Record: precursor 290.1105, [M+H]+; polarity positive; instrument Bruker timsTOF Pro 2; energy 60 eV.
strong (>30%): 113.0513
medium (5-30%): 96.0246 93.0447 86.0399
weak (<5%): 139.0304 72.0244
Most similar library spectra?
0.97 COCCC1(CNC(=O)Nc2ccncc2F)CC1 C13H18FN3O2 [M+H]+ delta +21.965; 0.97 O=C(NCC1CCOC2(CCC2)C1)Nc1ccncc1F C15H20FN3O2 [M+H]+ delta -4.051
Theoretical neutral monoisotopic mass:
289.1027
Composition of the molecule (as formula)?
C15H13F2N3O
Major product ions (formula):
113.0513 C5H6FN2+, 96.0246 C5H3FN+, 93.0447 C5H5N2+
Functional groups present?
urea, benzene ring, pyridine, aryl fluoride
What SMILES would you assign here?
O=C(Nc1ccncc1F)NC1CC1c1ccccc1F
